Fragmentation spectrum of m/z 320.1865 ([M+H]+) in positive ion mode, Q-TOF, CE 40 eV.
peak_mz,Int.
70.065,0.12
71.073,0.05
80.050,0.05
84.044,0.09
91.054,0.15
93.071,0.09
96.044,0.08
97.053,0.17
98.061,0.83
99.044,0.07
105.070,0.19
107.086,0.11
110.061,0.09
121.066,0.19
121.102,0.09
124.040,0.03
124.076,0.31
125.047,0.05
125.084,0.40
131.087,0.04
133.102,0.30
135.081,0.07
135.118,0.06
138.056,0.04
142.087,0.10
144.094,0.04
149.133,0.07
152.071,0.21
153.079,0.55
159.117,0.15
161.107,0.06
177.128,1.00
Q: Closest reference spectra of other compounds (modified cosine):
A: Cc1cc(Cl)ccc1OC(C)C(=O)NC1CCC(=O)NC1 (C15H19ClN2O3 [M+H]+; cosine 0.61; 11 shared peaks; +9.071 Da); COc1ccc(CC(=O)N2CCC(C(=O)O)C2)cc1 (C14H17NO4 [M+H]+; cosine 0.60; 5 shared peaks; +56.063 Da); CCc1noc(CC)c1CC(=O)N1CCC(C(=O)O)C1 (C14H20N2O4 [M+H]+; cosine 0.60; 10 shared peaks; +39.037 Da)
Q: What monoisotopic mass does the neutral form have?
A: 319.1784
Q: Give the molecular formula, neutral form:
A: C18H25NO4
Q: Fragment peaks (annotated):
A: 177.128 C12H17O+, 153.079 C8H11NO2+, 152.071 C8H10NO2+, 133.102 C10H13+, 125.084 C7H11NO+, 124.076 C7H10NO+, 105.070 C8H9+, 98.061 C5H8NO+
Q: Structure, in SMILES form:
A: CC(Oc1ccc(C(C)(C)C)cc1)C(=O)NC1CC(C(=O)O)C1
